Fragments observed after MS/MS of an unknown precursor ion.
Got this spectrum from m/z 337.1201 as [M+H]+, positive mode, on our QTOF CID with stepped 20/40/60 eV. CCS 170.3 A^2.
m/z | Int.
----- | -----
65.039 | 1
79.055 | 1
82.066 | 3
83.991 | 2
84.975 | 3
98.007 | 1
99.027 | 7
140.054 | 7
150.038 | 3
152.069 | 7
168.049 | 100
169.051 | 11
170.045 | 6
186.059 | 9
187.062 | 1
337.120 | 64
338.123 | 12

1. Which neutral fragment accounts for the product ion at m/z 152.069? C8H11NO2S
2. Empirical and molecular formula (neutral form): C14H19F3N2O2S
3. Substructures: amide, alcohol, piperidine, thiazole, trifluoromethyl
4. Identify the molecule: 1-[2-(2-methylpropyl)-1,3-thiazole-4-carbonyl]-3-(trifluoromethyl)piperidin-3-ol
5. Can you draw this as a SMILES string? CC(C)Cc1nc(C(=O)N2CCCC(O)(C(F)(F)F)C2)cs1
